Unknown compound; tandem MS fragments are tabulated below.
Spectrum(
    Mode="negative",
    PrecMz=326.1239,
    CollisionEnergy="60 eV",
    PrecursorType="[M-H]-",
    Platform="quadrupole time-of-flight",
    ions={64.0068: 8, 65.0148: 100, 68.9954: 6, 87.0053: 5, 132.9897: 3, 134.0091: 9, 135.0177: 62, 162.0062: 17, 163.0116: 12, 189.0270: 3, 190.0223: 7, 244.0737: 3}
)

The [M-H]- assignment implies a neutral mass of 326.1239 + 1.0073 = 327.1312 Da.
With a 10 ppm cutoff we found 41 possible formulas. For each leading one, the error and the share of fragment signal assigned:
C14H16F3N5O +1.5 ppm, 100%
C10H18N9O2P -2.8 ppm, 94%
C11H17N7O5 +6.3 ppm, 94%
m/z 68.9954 cannot arise from C11H17N7O5, but from C14H16F3N5O it is readily CF3-.
Final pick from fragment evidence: C14H16F3N5O, at +1.5 ppm, RDBE 8.
Consistent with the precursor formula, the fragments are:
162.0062 C5HF3N2O-, loss of C9H14N3
135.0177 C4H2F3N2-, loss of C10H13N3O
68.9954 CF3-, loss of C13H15N5O
65.0148 C3HN2-, loss of C11H14F3N3O
64.0068 C3N2-, loss of C11H15F3N3O
Match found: C14H16F3N5O / Cn1cc(C2CCCCN2C(=O)c2cc(C(F)(F)F)n[nH]2)cn1
